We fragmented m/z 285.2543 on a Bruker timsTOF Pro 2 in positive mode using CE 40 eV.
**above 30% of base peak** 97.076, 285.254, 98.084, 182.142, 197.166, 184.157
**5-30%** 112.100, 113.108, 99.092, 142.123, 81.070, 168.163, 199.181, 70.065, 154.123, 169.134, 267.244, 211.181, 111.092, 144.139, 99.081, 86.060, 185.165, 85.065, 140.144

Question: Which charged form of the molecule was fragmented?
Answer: [M+H]+
Question: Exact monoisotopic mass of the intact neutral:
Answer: 284.2464
Question: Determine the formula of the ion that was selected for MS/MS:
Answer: C16H33N2O2+
Question: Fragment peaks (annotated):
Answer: 197.166 C11H21N2O+, 184.157 C10H20N2O+, 182.142 C10H18N2O+, 98.084 C5H10N2+, 97.076 C5H9N2+
Question: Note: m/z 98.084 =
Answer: C5H10N2+
Question: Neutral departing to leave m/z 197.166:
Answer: C5H12O
Question: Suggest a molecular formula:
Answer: C16H32N2O2
Question: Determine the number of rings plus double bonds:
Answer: 2
Question: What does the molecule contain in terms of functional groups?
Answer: alcohol, tertiary amine, piperazine
Question: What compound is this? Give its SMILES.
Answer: CC(C)(C)C(O)CN1CCN(CC2CCCCO2)CC1
Question: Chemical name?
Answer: 3,3-dimethyl-1-{4-[(oxan-2-yl)methyl]piperazin-1-yl}butan-2-ol
